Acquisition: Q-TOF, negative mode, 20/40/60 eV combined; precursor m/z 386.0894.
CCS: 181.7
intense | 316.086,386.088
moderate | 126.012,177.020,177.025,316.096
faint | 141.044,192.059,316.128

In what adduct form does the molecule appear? [M-H]-. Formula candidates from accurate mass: C17H17ClF3N3O2 (+1.4 ppm), C17H19F2NO5S (+3.8 ppm), C14H24Cl2FN3O2S (+4.2 ppm); 146 CHNOPSFCl formulas within 10 ppm. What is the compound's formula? C17H17ClF3N3O2. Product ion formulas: 316.128 C17H16F2N3O-, 316.086 C16H15ClN3O2-. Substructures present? amide, alcohol, benzene ring, pyrazole, trifluoromethyl, aryl chloride. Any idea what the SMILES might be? O=C(c1cnn(-c2cccc(Cl)c2)c1)N1CCCC(O)(C(F)(F)F)CC1.
